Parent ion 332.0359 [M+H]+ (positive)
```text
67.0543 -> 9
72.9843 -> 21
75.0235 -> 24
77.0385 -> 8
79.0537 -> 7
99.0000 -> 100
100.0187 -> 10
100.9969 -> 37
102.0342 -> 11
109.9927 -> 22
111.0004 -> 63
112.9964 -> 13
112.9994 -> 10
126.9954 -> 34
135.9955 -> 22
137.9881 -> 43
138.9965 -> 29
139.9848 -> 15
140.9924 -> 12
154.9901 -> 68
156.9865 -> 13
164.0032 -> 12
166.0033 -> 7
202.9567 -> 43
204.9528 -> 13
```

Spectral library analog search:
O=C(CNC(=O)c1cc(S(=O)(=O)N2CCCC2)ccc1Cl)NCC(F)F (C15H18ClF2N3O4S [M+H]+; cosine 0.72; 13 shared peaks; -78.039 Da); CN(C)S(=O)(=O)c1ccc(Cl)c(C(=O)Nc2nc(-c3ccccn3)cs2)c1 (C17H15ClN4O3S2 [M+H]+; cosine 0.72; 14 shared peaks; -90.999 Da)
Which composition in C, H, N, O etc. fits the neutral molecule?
C13H14ClNO5S
Which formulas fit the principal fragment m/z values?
202.9567 C7H4ClO3S+; 154.9901 C7H4ClO2+; 126.9954 C6H4ClO+; 111.0004 C6H4Cl+; 75.0235 C6H3+
Translate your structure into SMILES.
O=C(O)c1ccc(Cl)cc1S(=O)(=O)N1CC2COCC2C1
Which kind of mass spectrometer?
Bruker timsTOF Pro 2
Energy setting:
60 eV
CCS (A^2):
164.3
